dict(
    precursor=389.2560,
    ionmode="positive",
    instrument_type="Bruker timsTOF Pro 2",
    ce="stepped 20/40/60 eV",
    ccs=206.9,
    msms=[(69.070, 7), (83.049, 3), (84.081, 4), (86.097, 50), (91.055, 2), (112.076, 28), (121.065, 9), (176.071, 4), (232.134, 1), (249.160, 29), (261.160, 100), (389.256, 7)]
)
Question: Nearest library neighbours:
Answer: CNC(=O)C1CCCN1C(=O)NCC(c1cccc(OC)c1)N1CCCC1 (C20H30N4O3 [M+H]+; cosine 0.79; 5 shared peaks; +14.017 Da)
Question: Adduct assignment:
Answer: [M+H]+
Question: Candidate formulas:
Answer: C11H33FN10O2S (-1.4 ppm), C21H32N4O3 (+3.3 ppm), C18H33F5N2O (-6.6 ppm); 31 CHNOPSFCl formulas within 10 ppm
Question: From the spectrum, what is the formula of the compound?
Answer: C21H32N4O3
Question: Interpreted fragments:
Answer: 261.160 C15H21N2O2+, 249.160 C14H21N2O2+, 86.097 C5H12N+
Question: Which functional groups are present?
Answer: methoxy, urea, benzene ring, pyrrolidine
Question: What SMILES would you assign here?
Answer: COc1cc(CNC(=O)N2CCC(C)C2)ccc1CNC(=O)N1CCC(C)C1
